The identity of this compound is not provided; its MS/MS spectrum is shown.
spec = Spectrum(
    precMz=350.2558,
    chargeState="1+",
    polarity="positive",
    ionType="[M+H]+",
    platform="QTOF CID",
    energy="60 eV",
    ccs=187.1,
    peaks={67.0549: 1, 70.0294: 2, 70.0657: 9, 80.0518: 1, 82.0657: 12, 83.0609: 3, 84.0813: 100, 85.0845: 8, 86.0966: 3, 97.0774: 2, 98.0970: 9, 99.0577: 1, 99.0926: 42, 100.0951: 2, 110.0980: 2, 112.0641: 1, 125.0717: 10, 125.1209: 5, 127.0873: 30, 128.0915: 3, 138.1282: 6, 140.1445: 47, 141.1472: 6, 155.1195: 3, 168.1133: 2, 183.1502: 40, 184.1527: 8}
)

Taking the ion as [M+H]+, the neutral mass is 350.2558 - 1.0073 = 349.2485 Da.
Elemental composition C18H31N5O2 (+2.1 ppm, RDBE 6), picked from 12 formulas within 10 ppm.
Going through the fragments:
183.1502 C10H19N2O+, loss of C8H13N3O
140.1445 C9H18N+, loss of C9H14N4O2
127.0873 C6H11N2O+, loss of C12H21N3O
99.0926 C5H11N2+, loss of C13H21N3O2
84.0813 C5H10N+, loss of C13H22N4O2; tetrahydropyridinium (piperidine type)
Fragment-to-structure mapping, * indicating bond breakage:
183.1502 *C(=O)NC1CCN(CC(C)C)CC1
140.1445 *C1CCN(CC(C)C)CC1
We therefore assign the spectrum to CC(C)CN1CCC(NC(=O)N2CCN(Cc3ccon3)CC2)CC1, a compound of formula C18H31N5O2.
